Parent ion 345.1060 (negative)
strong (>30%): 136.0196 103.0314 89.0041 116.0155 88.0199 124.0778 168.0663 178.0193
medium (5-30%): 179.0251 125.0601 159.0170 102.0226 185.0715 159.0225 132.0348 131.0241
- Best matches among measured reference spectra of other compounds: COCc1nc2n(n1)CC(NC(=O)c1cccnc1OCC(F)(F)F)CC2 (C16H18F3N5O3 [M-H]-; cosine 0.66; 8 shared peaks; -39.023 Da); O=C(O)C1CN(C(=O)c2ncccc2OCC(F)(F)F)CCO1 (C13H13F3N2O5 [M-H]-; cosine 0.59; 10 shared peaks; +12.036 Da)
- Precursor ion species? [M-H]-
- Mass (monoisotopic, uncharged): 346.1140
- Deduce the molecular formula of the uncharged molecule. C15H17F3N2O4
- Identify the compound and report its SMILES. O=C(NC1CCC(C(=O)O)CC1)c1ncccc1OCC(F)(F)F
- MS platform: Bruker timsTOF Pro 2
- Which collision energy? 60 eV
- CCS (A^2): 171.9
